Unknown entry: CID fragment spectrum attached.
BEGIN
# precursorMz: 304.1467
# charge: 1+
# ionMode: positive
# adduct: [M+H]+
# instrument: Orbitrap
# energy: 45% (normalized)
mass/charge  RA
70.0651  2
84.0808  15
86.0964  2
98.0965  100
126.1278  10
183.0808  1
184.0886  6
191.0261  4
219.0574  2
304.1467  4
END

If [M+H]+ is correct, the neutral compound is 304.1467 - 1.0073 = 303.1394 Da.
14 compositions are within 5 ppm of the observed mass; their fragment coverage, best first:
C18H22ClNO +1.4 ppm, 100%
C17H22NO2P +2.0 ppm, 100%
C16H18FN3O2 +3.7 ppm, 100%
C13H19F2N3O3 -0.1 ppm, 99%
C16H21N3OS -3.7 ppm, 96%
Both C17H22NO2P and C18H22ClNO rationalize the MS/MS pattern to the same extent, and the correct formula is C18H22ClNO (+1.4 ppm, RDBE 8).
Identify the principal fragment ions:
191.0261 C11H8ClO+, loss of C7H15N
126.1278 C8H16N+, loss of C10H7ClO
98.0965 C6H12N+, loss of C12H11ClO
84.0808 C5H10N+, loss of C13H13ClO; tetrahydropyridinium (piperidine type)
It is 4-chloro-1-naphthyl 3-(1-piperidinyl)propyl ether, C18H22ClNO; SMILES string C1CCCN(CCCOc2ccc(Cl)c3ccccc23)C1.
